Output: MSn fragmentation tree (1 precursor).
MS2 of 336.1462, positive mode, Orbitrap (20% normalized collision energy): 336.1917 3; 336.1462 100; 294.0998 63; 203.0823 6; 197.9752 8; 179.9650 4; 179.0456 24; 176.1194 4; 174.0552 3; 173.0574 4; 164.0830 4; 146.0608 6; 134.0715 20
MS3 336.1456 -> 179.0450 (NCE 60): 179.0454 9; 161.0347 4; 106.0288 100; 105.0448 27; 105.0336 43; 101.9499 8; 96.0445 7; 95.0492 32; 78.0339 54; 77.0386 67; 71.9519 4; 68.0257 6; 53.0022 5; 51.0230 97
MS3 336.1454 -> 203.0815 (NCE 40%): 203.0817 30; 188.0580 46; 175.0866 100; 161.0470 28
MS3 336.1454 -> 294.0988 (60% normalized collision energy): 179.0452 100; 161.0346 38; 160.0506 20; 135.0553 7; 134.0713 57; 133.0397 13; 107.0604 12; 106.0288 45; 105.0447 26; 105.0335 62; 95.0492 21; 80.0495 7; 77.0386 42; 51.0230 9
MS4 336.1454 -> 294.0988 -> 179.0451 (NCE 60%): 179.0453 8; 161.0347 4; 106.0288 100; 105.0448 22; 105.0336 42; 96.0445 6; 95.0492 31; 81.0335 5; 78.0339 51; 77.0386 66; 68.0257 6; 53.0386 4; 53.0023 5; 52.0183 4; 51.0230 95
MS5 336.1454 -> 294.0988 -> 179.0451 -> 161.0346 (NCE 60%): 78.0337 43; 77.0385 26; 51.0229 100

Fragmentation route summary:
C18H18N5O2+ -(C3H6)-> C15H12N5O2+
Question: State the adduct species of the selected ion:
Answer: [M+H]+
Question: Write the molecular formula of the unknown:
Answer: C18H17N5O2
Question: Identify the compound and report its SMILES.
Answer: CC(C)n1ncc2ccc(NC(=O)c3cc(-c4ccco4)[nH]n3)cc21
Question: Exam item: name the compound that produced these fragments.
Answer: 5-(furan-2-yl)-N-[1-(propan-2-yl)-1H-indazol-6-yl]-1H-pyrazole-3-carboxamide
